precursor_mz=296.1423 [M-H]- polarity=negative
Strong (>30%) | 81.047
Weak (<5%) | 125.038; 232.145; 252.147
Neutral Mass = 297.1489
Formula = C14H20FN3O3
Precursor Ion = C14H19FN3O3-
Groups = carboxylic acid; amide; pyrazole
Smiles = CC(NC(=O)c1c(C(=O)O)cnn1C)C1CCC(F)CC1
Instrument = Bruker timsTOF Pro 2
Collision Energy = 40 eV
Ccs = 171.8
